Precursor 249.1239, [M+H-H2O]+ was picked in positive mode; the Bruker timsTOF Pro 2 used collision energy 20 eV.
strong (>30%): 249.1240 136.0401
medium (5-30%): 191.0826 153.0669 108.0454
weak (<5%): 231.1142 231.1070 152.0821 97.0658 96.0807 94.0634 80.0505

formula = C13H18N2O4
smiles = CC1(CO)CC(O)CN1C(=O)c1ncoc1C1CC1
